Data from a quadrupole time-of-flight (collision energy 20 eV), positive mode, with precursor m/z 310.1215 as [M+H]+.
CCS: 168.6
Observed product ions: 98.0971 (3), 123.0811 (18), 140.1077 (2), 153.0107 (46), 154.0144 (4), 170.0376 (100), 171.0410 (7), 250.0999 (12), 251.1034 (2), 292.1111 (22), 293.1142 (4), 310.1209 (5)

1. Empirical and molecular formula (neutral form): C16H20ClNO3
2. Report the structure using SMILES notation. Cc1ccc(C(=O)NC2(CC(=O)O)CCCCC2)c(Cl)c1
